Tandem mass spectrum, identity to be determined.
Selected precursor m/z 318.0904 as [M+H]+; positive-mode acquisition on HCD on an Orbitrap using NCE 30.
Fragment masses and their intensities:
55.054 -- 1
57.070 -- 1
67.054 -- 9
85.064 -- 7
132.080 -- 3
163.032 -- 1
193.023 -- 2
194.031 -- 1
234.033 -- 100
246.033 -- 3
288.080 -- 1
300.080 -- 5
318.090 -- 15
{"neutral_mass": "317.0834", "fragments": "300.080 C15H14N3O2S+, 246.033 C11H8N3O2S+, 234.033 C10H8N3O2S+, 85.064 C5H9O+, 67.054 C5H7+", "formula": "C15H15N3O3S", "rdbe": "10", "smiles": "Cn1c(=O)n(CC2CCCO2)c(=O)c2c3cccnc3sc21"}
